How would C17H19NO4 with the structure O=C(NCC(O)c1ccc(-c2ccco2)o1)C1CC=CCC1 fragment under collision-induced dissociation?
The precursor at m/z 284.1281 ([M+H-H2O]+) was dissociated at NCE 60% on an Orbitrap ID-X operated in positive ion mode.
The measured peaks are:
strong (>30%): 81.070 130.065
medium (5-30%): 79.054 80.049 94.029 95.013 103.054 158.060
weak (<5%): 53.038 81.033 131.049 148.076
